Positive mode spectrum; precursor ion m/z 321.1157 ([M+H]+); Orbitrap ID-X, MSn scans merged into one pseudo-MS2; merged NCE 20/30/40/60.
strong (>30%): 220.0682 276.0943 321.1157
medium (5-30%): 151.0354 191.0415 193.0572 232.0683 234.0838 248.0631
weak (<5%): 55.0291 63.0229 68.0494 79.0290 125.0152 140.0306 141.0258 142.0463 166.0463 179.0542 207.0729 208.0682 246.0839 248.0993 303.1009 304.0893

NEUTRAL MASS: 320.1085
CANDIDATE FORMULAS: C15H14F2N4O2 (-0.2 ppm), C8H22FN4O4PS (+0.3 ppm), C9H22ClFN4O3S (-0.3 ppm); 32 CHNOPSFCl formulas within 5 ppm
FORMULA: C15H14F2N4O2
NEUTRAL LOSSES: CH3NO (formamide (or NH3 + CO)) to 276.0943
RDBE: 10
SMILES: NC(=O)C1CN(c2ccc(-c3c(F)cccc3F)nn2)CCO1
